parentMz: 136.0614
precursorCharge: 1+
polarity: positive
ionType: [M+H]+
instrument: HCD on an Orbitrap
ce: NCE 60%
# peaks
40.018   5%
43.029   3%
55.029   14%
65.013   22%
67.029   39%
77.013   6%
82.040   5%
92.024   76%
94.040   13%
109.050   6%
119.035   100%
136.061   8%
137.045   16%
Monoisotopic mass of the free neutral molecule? 135.0545. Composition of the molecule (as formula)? C5H5N5. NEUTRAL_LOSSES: H3N (ammonia) to 119.035. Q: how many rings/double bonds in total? 6. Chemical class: Organoheterocyclic compounds > Imidazopyrimidines > Purines and purine derivatives. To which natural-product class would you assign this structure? Alkaloids / Pseudoalkaloids. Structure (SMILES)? n1cnc(N)c2[nH]cnc12. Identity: adenine. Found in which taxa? Homo sapiens, Escherichia coli, Caenorhabditis elegans, Angelica sinensis and 3 more.
